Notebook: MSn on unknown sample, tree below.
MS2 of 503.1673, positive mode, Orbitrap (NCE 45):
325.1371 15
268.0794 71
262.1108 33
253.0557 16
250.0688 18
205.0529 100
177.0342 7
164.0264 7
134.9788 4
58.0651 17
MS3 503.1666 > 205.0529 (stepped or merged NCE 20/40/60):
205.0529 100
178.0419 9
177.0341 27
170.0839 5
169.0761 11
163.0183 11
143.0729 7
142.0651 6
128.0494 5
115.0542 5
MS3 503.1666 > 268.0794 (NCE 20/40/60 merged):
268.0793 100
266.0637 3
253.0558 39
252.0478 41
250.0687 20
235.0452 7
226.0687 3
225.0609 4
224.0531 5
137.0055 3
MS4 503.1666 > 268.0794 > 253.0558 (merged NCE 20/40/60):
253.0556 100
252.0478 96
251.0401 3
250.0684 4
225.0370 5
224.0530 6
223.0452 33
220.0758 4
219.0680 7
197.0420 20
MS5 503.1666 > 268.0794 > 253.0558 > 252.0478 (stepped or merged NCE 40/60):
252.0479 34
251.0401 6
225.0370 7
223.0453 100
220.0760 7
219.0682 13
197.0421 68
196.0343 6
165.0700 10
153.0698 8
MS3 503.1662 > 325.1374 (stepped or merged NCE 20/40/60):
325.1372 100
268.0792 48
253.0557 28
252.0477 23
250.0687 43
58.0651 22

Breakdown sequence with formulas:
C28H28ClN4OS+ -(C17H18N2OS)-> C11H10ClN2+
C28H28ClN4OS+ -(C12H14ClN3)-> C16H14NOS+ -(CH3)-> C15H11NOS+ -(H)-> C15H10NOS+
C28H28ClN4OS+ -(C9H7ClN2)-> C19H21N2OS+
Precursor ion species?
[M+H]+
Top-ranked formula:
C28H27ClN4OS
Proposed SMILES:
Cc1ccc(NCCN(C)CCNc2ccnc3cc(Cl)ccc23)c2c(=O)c3ccccc3sc12
